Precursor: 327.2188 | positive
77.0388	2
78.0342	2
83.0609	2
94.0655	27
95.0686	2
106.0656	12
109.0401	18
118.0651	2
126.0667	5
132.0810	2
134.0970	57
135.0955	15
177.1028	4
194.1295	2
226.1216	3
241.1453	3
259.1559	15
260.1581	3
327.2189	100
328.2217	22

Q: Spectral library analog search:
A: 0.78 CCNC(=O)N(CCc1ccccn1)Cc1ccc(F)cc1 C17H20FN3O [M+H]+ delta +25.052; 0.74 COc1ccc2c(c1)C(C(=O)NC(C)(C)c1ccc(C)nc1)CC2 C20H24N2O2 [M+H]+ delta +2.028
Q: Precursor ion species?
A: [M+H]+
Q: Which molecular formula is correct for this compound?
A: C19H26N4O
Q: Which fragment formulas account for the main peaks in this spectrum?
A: 134.0970 C9H12N+; 109.0401 C5H5N2O+; 94.0655 C6H8N+
Q: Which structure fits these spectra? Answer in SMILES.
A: Cc1ccc(C(C)(C)NC(=O)c2cnn(C3CCCC3)c2C)cn1
Q: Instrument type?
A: Bruker timsTOF Pro 2
Q: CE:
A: stepped 20/40/60 eV
Q: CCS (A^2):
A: 193.1
